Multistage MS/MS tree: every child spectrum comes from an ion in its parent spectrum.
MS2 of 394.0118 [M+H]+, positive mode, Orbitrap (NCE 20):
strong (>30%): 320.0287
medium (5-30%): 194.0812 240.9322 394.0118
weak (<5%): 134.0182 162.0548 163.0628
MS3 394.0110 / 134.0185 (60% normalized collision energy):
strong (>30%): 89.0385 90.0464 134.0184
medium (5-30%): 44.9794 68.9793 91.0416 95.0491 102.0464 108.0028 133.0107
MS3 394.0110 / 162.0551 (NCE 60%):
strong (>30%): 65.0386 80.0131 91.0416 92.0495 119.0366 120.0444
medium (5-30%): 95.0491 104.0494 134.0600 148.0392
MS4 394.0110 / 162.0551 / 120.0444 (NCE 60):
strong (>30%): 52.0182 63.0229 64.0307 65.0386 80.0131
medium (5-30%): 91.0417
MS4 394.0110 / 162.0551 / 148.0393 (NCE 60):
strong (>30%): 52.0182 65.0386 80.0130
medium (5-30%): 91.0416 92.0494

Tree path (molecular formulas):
C17H17BrNO3S+, minus C9H11BrNO3 gives C8H6S+
C17H17BrNO3S+, minus C8H9BrOS gives C9H8NO2+, minus C2H2O gives C7H6NO+
C17H17BrNO3S+, minus C8H9BrOS gives C9H8NO2+, minus CH2 gives C8H6NO2+
1. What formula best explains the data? C17H16BrNO3S
2. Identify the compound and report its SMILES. COc1ccc(N2C(=O)CSC2c2cccc(Br)c2)c(OC)c1
